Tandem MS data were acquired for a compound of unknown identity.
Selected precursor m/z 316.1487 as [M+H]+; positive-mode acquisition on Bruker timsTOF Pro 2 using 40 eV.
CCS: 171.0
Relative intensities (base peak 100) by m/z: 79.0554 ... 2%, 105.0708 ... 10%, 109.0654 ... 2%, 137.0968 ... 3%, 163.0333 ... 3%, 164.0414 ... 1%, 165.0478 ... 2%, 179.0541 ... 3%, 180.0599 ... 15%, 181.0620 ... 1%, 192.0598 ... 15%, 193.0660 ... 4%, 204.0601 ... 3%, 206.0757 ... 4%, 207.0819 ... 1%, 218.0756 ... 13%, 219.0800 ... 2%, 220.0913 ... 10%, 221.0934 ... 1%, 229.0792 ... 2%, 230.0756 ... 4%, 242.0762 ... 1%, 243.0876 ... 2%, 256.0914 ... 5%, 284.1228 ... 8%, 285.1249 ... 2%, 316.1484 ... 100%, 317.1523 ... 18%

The [M+H]+ assignment implies a neutral mass of 316.1487 - 1.0073 = 315.1414 Da.
With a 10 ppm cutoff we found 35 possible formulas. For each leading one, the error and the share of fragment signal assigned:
C15H26NO2PS -2.4 ppm, 77%
C17H21N3OS +2.8 ppm, 83%
C14H19F2N3O3 +6.3 ppm, 79%
C18H22NO2P +8.3 ppm, 78%
C17H18FN3O2 +9.9 ppm, 76%
Fragment-based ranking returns C17H21N3OS; error = +2.8 ppm, RDBE = 9.
Fragment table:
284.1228 C16H18N3S+, loss of methanol (CH4O)
256.0914 C14H14N3S+, loss of C3H8O
218.0756 C11H12N3S+, loss of C6H10O
206.0757 C10H12N3S+, loss of C7H10O
192.0598 C9H10N3S+, loss of C8H12O
180.0599 C8H10N3S+, loss of C9H12O
105.0708 C8H9+, loss of C9H13N3OS
Bond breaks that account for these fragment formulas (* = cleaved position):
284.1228 *C1C2CC3CN(c4ncnc5sc(C)c(C)c45)C1C3C2
192.0598 *CN(*)c1ncnc2sc(C)c(C)c12
180.0599 *N(*)c1ncnc2sc(C)c(C)c12
These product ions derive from COC1C2CC3CN(c4ncnc5sc(C)c(C)c45)C1C3C2, molecular formula C17H21N3OS.
